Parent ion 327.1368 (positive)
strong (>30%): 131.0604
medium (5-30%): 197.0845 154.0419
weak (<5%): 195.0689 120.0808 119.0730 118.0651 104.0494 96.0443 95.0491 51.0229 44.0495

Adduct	[M+H]+
Formula	C18H19ClN4
Smiles	Clc1ccc(N2CCN(Cc3c[nH]c4ncccc34)CC2)cc1
Instrument	Orbitrap ID-X
Collision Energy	60% (normalized)
